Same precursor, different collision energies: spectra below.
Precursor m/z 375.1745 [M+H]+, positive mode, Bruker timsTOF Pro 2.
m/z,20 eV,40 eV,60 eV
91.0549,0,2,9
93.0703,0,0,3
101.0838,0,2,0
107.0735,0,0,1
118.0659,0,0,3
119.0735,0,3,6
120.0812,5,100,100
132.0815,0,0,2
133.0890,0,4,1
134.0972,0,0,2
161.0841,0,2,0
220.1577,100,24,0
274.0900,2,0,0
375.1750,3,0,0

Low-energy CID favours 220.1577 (C13H20N2O+), whereas high-energy CID favours 120.0812 (C8H10N+).
1. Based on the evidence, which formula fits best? C20H26N2O3S
2. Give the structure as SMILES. CCCNC(=O)CCN(c1ccc(C)cc1)S(=O)(=O)c1ccc(C)cc1
